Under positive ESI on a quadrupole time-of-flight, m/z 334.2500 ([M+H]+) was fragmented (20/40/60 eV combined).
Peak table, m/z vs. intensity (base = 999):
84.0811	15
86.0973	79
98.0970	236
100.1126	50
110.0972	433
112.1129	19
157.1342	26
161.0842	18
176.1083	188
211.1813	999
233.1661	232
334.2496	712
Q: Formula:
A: C19H31N3O2
Q: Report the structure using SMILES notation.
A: COc1cccc(NC2CCN(C(C)C(=O)NCC(C)C)CC2)c1
